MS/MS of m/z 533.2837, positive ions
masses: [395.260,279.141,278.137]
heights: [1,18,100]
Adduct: [2M+Na]+
Neutral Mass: 255.1471
Formula: C13H21NO4
Fragments: 278.137 C13H21NNaO4+
Instrument: Bruker timsTOF Pro 2
Collision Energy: 20 eV
Ccs: 226.8
